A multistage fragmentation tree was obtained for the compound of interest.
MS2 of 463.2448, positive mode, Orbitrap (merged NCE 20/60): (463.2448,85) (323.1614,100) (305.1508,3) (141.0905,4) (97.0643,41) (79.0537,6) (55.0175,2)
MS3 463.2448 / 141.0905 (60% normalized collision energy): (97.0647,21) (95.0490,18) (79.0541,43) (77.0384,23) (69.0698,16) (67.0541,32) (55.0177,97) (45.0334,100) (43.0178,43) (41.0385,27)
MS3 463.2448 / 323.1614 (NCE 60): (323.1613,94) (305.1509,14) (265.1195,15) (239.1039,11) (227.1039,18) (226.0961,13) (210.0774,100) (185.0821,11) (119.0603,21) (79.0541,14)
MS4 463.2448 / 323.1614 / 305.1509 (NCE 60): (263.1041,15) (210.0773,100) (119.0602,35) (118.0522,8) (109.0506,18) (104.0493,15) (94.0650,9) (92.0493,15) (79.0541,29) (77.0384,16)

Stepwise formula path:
C25H31N6O3+, minus C17H18N6O gives C8H13O2+
C25H31N6O3+, minus C8H12O2 gives C17H19N6O+, minus H2O gives C17H17N6+
ADDUCT	[M+H]+
FORMULA	C25H30N6O3
SMILES	Nc1ccc(-c2nc(N3CC4CCC(C3)O4)c3cnn(C4CCC5(CC4)OCCO5)c3n2)cc1
